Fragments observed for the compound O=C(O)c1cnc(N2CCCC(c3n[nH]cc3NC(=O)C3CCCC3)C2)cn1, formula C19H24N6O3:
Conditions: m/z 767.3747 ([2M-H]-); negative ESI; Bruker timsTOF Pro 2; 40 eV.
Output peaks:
**Abundant (over 30%)** 383.1837
**Less abundant (5 to 30%)** 339.1952
**Low abundance (up to 5%)** 232.1461
